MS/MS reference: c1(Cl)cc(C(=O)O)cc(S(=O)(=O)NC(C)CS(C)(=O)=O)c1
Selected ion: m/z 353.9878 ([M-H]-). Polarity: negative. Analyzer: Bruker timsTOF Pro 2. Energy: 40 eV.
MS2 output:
|m/z|intensité|attribution|
|-----|-----|-----|
|63.962|5|O2S-|
|77.979|16|CH2O2S-|
|78.987|31|CH3O2S-|
|93.002|100|C2H5O2S-|
|105.997|5|C2H4NO2S-|
|125.016|11||
|125.987|3||
|126.010|2||
|136.043|3|C4H10NO2S-|
|173.954|3||
|174.962|4|C6H4ClO2S-|
|189.974|22|C6H5ClNO2S-|
|215.990|34|C8H7ClNO2S-|
Ion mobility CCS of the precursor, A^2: 169.6
